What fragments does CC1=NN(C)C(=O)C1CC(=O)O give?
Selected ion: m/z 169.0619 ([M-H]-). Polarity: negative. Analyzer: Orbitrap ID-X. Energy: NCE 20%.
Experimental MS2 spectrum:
peak_list = [(41.9981, 2, "CNO-"), (84.0449, 21, "C4H6NO-"), (110.0480, 14, "C5H6N2O-"), (123.0558, 36, "C6H7N2O-"), (125.0714, 31, "C6H9N2O-"), (141.0662, 14, "C6H9N2O2-"), (151.0505, 100, "C7H7N2O2-"), (169.0610, 64, "C7H9N2O3-")]
